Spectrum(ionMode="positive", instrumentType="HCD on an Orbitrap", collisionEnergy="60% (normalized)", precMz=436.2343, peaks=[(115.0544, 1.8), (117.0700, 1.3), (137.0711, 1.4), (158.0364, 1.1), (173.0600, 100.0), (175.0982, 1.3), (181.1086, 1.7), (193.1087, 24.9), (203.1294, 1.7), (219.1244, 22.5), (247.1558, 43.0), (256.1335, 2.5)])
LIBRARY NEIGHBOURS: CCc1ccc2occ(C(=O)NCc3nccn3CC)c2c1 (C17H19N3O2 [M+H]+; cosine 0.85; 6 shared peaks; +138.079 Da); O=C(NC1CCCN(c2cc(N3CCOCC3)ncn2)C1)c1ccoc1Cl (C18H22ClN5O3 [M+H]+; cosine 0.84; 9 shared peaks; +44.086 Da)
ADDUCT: [M+H]+
NEUTRAL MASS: 435.2270
CANDIDATE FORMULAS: C24H29N5O3 (0.0 ppm), C24H37NO2S2 (+1.0 ppm), C19H37F4NOS2 (+4.0 ppm); 46 CHNOPSFCl formulas within 5 ppm
FORMULA: C24H29N5O3
FRAGMENTS: 247.1558 C13H19N4O+; 219.1244 C11H15N4O+; 193.1087 C9H13N4O+; 173.0600 C11H9O2+
SMILES: CCc1ccc2occ(C(=O)NC3CCCN(c4cc(N5CCOCC5)ncn4)C3)c2c1
